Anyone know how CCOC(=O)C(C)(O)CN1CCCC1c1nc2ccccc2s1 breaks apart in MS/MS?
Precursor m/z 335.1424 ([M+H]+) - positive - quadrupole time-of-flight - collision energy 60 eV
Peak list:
70.066 4 C4H8N+
82.066 12 C5H8N+
83.073 19 C5H9N+
103.040 4 C4H7O3+
126.092 100 C7H12NO+
136.022 3 C7H6NS+
154.087 6 C8H12NO2+
172.098 55 C8H14NO3+
200.129 10 C10H18NO3+
Collision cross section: 173.8
